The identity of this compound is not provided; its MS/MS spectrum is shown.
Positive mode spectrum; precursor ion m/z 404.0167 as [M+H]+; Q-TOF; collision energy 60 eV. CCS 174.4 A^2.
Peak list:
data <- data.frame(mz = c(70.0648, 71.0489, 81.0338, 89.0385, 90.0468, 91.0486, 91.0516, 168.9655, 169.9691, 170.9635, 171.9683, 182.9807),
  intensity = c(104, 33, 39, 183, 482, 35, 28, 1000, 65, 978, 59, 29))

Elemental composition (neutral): C15H18BrNO5S. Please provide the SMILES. COC(=O)C(NC(=O)CS(=O)(=O)Cc1cccc(Br)c1)C1CC1.
